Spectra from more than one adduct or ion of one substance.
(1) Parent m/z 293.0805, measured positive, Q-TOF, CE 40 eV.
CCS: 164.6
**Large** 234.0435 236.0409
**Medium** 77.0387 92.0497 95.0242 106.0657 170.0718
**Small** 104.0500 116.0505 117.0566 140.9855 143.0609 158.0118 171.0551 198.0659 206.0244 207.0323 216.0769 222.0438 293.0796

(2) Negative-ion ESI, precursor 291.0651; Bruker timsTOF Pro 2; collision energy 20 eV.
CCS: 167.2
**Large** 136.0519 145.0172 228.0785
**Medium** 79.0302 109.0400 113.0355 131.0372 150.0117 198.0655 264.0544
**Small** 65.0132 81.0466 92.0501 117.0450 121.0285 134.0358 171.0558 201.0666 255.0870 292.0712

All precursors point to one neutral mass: 292.0732 from 293.0805 as [M+H]+; 292.0724 from 291.0651 as [M-H]-.
Deduce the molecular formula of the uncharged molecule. C13H13ClN4O2. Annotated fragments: from the [M+H]+ precursor, 234.0435 C11H9ClN3O+; 198.0659 C11H8N3O+; 170.0718 C10H8N3+; 95.0242 C4H3N2O+; 77.0387 C6H5+. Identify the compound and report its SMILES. CNC(=O)CNc1cnn(-c2ccccc2)c(=O)c1Cl.
